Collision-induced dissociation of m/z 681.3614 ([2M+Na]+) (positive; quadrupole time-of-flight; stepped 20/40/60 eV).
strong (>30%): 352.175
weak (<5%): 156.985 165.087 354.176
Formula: C17H23N5O2
Fragments: 352.175 C17H23N5NaO2+
